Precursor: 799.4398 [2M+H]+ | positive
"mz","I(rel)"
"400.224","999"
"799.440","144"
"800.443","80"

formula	C22H29N3O4
precursor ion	C44H59N6O8+
fragments	400.224 C22H30N3O4+
rdbe	10
instrument	Bruker timsTOF Pro 2
collision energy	20 eV
ccs	280.1
